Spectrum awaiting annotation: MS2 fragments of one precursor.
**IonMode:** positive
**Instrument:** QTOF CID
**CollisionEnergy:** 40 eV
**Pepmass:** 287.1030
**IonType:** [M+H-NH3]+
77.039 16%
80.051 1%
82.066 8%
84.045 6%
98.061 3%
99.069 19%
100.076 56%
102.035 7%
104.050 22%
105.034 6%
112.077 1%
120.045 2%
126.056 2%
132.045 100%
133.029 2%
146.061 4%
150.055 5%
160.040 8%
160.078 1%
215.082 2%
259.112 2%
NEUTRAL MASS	303.1219
FORMULA	C15H17N3O4
GROUPS	amide; benzene ring; morpholine
SMILES	CC1OCCN(C(=O)Cc2noc3ccccc23)C1C(N)=O
